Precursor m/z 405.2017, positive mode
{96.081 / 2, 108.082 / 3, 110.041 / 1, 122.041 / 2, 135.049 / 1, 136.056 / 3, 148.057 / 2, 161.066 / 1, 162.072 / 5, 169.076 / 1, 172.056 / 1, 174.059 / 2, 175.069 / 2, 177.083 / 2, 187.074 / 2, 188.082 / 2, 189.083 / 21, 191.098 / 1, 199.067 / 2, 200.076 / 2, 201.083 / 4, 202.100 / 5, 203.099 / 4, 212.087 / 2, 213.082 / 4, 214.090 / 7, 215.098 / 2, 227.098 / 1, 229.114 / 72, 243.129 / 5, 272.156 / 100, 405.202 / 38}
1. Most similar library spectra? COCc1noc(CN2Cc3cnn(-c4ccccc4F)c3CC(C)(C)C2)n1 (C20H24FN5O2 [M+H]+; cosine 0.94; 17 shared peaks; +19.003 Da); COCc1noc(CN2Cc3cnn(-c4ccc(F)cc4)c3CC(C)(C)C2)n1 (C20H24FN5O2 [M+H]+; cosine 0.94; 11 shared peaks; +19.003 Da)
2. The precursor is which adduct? [M+H]+
3. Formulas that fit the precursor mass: C20H23F3N6 (+2.0 ppm), C15H26F2N8OS (+6.4 ppm), C13H28F3N6O3P (+7.8 ppm), C26H29O2P (+9.7 ppm); 111 CHNOPSFCl formulas within 10 ppm
4. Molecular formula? C20H23F3N6
5. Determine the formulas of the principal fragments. 272.156 C16H19FN3+, 229.114 C14H14FN2+, 189.083 C11H10FN2+
6. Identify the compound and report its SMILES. CC1(C)Cc2c(cnn2-c2ccccc2F)CN(Cc2ncnn2CC(F)F)C1
7. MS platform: Bruker timsTOF Pro 2
8. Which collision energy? 20/40/60 eV combined
9. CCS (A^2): 193.7
